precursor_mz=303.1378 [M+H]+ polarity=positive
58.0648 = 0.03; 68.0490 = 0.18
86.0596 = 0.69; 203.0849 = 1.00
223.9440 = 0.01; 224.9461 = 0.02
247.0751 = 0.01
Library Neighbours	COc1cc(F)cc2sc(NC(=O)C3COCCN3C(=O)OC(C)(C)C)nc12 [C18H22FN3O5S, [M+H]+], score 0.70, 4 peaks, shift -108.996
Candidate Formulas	C13H22N2O4S (+1.6 ppm), C12H24ClFO5 (+3.0 ppm), C16H18F4O (+3.8 ppm), C8H23ClN6O2S (+4.5 ppm), C14H15FN6O (+4.6 ppm); 20 CHNOPSFCl formulas within 5 ppm
Formula	C13H22N2O4S
Fragments	203.0849 C8H15N2O2S+; 86.0596 C4H8NO+; 68.0490 C4H6N+; 58.0648 C3H8N+
Neutral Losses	C5H8O2 (a Boc group, as isobutene + CO2) to 203.0849
Smiles	CC(C)(C)OC(=O)N1CC(O)CC1C(=O)N1CCSC1
Instrument	Orbitrap ID-X
Collision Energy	NCE 15/20/60 merged
